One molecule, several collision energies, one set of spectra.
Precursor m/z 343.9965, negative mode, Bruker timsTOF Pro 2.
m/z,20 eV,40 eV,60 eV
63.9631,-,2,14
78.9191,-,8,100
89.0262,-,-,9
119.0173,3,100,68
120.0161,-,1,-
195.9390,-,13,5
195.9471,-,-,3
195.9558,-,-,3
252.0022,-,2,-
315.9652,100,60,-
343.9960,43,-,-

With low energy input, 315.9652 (C11H11BrNO3S-) is the prominent product ion; with high energy input, 78.9191 (Br-) is.
{"adduct": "[M-H]-", "fragments": "315.9652 C11H11BrNO3S-, 195.9390 C7H3BrNO-, 119.0173 C4H7O2S-, 78.9191 Br-, 63.9631 O2S-", "formula": "C13H16BrNO3S", "smiles": "CC1(S(=O)(=O)NC2CCOc3c(Br)cccc32)CC1"}
